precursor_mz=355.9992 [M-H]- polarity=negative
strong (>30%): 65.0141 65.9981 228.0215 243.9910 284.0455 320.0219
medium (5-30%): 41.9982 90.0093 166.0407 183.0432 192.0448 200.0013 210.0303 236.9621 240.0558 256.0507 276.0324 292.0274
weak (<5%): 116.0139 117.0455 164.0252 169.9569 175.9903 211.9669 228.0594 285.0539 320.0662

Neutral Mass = 357.0072
Formula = C17H9Cl2N3O2
Fragments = 320.0219 C17H7ClN3O2-, 284.0455 C17H6N3O2-, 65.9981 C3NO-
Rdbe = 14
Name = Ciliobrevin A
Smiles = N#CC(=C(O)c1ccc(Cl)cc1Cl)c1nc2ccccc2c(=O)[nH]1
Instrument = Orbitrap ID-X
Collision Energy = NCE 60
